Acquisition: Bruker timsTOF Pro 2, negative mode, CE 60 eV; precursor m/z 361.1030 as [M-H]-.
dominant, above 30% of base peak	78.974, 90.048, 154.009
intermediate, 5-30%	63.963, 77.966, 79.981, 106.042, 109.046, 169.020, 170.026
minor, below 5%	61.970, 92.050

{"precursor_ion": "C18H18FN2O3S-", "fragments": "90.048 C7H6-; 78.974 HNO2S-; 63.963 O2S-", "formula": "C18H19FN2O3S", "rdbe": "10", "name": "N-[(1R)-7-fluoro-1,2,3,4-tetrahydronaphthalen-1-yl]-2-(4-sulfamoylphenyl)acetamide", "smiles": "NS(=O)(=O)c1ccc(CC(=O)NC2CCCc3ccc(F)cc32)cc1"}
